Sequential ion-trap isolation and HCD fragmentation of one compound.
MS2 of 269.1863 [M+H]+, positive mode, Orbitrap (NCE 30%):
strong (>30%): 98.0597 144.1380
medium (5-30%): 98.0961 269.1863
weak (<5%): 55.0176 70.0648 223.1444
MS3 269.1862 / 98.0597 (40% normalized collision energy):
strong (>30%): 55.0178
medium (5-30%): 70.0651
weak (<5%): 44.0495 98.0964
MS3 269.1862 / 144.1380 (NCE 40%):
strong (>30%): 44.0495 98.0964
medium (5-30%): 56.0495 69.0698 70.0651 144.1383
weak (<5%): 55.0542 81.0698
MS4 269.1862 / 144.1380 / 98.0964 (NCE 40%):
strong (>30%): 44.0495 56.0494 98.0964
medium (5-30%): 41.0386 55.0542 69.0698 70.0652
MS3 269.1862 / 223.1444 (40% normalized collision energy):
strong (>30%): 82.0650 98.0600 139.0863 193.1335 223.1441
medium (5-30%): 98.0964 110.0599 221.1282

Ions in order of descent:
C14H25N2O3+, minus C9H17NO2 gives C5H8NO+
C14H25N2O3+, minus C6H7NO2 gives C8H18NO+, minus C2H6O gives C6H12N+
C14H25N2O3+, minus C2H6O gives C12H19N2O2+
- Predicted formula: C14H24N2O3
- Identify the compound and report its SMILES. C1(COCC)CCCN(C(=O)C2CCCC(=O)N2)C1
